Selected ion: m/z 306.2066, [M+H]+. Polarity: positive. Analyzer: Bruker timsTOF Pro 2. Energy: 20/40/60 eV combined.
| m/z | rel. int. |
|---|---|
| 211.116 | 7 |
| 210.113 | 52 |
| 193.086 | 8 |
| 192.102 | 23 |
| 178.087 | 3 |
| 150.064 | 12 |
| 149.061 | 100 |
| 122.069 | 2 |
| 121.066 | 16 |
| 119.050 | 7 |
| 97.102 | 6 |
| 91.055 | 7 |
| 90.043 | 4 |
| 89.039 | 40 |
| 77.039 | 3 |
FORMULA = C18H27NO3
GROUPS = amide, methoxy, benzene ring
SMILES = COCc1cccc(C(=O)NCCOC2CCCCC2C)c1
